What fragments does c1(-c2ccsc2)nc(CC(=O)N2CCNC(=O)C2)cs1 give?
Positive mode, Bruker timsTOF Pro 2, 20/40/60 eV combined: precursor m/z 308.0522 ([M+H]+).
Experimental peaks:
70.9952:219 101.0713:148[C4H9N2O+] 110.0064:201[C5H4NS+] 179.9946:999[C8H6NS2+] 181.9901:100 207.9895:518[C9H6NOS2+] 209.9856:60 308.0529:969[C13H14N3O2S2+]
CCS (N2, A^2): 170.5
